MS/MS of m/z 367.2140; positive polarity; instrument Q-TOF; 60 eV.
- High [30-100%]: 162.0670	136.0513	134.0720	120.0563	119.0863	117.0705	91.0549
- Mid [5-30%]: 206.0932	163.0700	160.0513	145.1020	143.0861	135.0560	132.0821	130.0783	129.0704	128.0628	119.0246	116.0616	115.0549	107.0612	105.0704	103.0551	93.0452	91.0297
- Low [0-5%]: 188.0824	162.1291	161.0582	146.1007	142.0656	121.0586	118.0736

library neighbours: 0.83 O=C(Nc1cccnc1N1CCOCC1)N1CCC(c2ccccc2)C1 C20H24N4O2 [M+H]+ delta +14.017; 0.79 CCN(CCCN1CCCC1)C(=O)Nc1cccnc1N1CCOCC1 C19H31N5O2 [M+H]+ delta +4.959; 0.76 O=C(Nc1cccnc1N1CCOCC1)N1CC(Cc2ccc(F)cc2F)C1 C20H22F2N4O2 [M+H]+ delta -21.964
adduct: [M+H-H2O]+
formula: C21H28N4O3
fragments: 162.0670 C8H8N3O+; 120.0563 C6H6N3+; 117.0705 C9H9+
diagnostic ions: 91.0549 = benzyl/tropylium
smiles: COc1ccc(OC)c(C2CC2C(=O)Nc2cnn(C3CCN(C)CC3)c2)c1
